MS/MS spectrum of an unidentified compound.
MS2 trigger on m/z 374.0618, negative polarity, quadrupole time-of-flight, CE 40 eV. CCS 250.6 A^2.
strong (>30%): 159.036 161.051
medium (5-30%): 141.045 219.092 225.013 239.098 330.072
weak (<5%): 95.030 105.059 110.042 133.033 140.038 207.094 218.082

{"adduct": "[M-H]-", "formula": "C17H14FN3O4S", "groups": "carboxylic acid; aniline nitrogen; sulfonamide; benzene ring; pyrazole; aryl fluoride", "smiles": "O=C(O)Cc1cccc(NS(=O)(=O)c2cnn(-c3ccccc3F)c2)c1"}
